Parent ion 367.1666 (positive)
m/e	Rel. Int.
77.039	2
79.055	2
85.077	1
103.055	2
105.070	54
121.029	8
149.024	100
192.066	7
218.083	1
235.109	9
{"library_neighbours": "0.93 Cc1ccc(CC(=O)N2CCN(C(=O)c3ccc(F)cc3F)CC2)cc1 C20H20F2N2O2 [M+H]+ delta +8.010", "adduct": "[M+H]+", "candidate_formulas": "C16H25F3N2O2S (+1.2 ppm), C21H22N2O4 (+3.7 ppm), C17H28ClFO5 (-4.4 ppm), C14H24F6N2S (+7.9 ppm), C20H25F2O2P (+9.0 ppm); 81 CHNOPSFCl formulas within 10 ppm", "formula": "C21H22N2O4", "rdbe": "12", "groups": "carboxylic acid; amide; benzene ring; piperazine", "smiles": "Cc1ccccc1CC(=O)N1CCN(C(=O)c2ccc(C(=O)O)cc2)CC1", "instrument": "Bruker timsTOF Pro 2", "collision_energy": "40 eV"}
